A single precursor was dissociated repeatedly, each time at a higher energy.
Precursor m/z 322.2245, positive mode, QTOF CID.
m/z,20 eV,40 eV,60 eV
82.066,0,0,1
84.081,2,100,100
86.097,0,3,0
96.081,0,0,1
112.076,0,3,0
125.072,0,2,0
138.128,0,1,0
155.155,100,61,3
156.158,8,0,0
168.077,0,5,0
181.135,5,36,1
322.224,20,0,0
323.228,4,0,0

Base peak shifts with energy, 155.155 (C9H19N2+) first, then 84.081 (C5H10N+) at the top of the ramp.
{"adduct": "[M+H]+", "formula": "C16H27N5O2", "name": "N-[3-(3-methyl-1,2,4-oxadiazol-5-yl)propyl]-3-[(pyrrolidin-1-yl)methyl]pyrrolidine-1-carboxamide", "smiles": "Cc1noc(CCCNC(=O)N2CCC(CN3CCCC3)C2)n1"}
